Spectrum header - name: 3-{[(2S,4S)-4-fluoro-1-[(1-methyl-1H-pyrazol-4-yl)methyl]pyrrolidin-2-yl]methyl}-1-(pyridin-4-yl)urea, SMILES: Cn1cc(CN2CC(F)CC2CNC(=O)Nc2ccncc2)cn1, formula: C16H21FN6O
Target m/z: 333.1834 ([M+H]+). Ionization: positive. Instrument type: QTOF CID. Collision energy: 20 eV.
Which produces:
≤ 5 %: 333.185 | 5–30 %: 131.099	196.125	215.094	239.131 | > 30 %: 95.061	121.040	213.152
Ion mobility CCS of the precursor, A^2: 173.9
